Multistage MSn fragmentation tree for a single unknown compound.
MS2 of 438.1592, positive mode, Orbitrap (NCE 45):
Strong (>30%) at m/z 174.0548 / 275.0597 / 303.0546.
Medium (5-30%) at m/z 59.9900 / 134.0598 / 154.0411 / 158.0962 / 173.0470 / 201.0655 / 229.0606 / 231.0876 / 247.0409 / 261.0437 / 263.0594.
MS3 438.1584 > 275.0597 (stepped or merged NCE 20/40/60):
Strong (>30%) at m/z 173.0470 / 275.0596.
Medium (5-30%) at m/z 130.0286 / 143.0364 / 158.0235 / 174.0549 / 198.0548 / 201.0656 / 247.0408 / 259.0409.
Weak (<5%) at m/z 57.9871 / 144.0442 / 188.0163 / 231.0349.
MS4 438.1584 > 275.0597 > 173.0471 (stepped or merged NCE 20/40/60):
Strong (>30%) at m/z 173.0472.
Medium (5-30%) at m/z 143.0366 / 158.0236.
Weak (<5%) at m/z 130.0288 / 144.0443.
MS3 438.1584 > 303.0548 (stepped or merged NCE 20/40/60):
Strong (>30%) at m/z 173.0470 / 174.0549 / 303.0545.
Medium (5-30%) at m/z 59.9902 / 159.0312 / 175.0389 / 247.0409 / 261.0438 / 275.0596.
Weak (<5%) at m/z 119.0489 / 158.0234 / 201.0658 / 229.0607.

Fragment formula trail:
C22H24N5O3S+ -(C10H13NO)-> C12H11N4O2S+
C22H24N5O3S+ -(C9H13N)-> C13H11N4O3S+
What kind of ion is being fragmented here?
[M+H]+
What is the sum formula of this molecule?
C22H23N5O3S
Annotation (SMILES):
COc1cccc2cc(-c3nnc(SCC(=O)Nc4ccccc4C(C)C)n3N)oc12
